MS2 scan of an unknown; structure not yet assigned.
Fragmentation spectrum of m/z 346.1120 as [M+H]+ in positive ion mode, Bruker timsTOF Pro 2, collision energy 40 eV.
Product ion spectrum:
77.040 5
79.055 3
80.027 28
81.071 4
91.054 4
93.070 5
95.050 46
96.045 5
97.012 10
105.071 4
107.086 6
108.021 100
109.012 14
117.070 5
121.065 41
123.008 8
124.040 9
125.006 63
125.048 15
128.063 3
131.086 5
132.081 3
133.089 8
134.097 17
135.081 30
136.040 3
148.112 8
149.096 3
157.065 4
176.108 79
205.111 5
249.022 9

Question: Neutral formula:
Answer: C18H19NO4S
Question: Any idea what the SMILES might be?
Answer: O=C(NC12CCCC1C2)c1ccc(CS(=O)(=O)c2ccccc2)o1
